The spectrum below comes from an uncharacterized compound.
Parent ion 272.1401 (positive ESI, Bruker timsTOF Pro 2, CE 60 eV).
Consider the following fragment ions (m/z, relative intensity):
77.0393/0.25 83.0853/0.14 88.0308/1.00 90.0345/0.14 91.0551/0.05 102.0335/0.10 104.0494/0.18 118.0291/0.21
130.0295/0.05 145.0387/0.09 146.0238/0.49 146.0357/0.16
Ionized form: [M+H]+
What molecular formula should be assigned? C15H17N3O2
Propose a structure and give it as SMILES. NC(=O)c1ccc(-c2noc(CC3CCCC3)n2)cc1
